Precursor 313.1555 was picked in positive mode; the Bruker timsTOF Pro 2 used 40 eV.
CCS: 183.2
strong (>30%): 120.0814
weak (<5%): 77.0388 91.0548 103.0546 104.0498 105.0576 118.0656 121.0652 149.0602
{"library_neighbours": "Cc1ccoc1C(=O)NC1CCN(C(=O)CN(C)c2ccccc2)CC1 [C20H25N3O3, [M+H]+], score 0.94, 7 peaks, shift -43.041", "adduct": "[M+H]+", "candidate_formulas": "C18H20N2O3 (+2.7 ppm), C16H22F2N2S (+3.4 ppm), C13H29ClN2S2 (+6.9 ppm), C11H17FN8O2 (+7.6 ppm); 36 CHNOPSFCl formulas within 10 ppm", "formula": "C18H20N2O3", "diagnostic_ions": "77.0388 = phenyl", "smiles": "COC(=O)c1ccc(CNC(=O)CN(C)c2ccccc2)cc1", "name": "methyl 4-({2-[methyl(phenyl)amino]acetamido}methyl)benzoate"}
